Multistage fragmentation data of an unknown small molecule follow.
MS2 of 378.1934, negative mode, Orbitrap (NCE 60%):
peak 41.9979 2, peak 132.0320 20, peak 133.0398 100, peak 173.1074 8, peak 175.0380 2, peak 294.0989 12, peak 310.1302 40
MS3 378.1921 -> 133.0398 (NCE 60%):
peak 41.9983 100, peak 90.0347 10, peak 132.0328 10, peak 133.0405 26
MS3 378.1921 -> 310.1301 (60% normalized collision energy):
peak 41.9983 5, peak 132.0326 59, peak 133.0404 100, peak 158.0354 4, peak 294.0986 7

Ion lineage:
C21H24N5O2- -(C14H19N3O)-> C7H5N2O-
C21H24N5O2- -(C5H8)-> C16H16N5O2-
Adduct	[M-H]-
Formula	C21H25N5O2
Smiles	c12ccc(C(=O)NCc3ccnc(N(C)C)c3)cc1[nH]c(=O)n2C1CCCC1
